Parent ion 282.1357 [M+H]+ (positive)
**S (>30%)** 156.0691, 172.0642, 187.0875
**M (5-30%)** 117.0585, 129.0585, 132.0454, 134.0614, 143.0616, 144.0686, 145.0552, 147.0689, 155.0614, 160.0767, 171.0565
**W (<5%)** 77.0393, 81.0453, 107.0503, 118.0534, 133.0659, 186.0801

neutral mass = 281.1277
candidate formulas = C15H15N5O (+2.7 ppm), C7H16F5N5O (+3.3 ppm), C11H23NO5S (-4.5 ppm), C12H21F2NO2S (+8.2 ppm), C12H25ClNO2P (-9.7 ppm); 18 CHNOPSFCl formulas within 10 ppm
formula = C15H15N5O
groups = methoxy; benzene ring; pyrazole
smiles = COc1ccc(-n2ccc(CNc3cnccn3)n2)cc1
instrument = Bruker timsTOF Pro 2
collision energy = 40 eV
ccs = 166.2
